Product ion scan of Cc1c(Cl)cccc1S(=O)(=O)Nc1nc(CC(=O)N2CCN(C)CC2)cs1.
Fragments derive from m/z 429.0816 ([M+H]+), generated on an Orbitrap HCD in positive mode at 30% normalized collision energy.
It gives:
30-100%: 101.1072 [C5H13N2+] 183.0464
5-30%: 58.0650 [C3H8N+] 82.0650 [C5H8N+] 83.0728 [C5H9N+] 98.0840 [C5H10N2+] 99.0916 [C5H11N2+] 114.0247 [C4H6N2S+] 140.0040 158.0383 240.1049 328.9833 [C12H10ClN2O3S2+] 429.0828 [C17H22ClN4O3S2+]
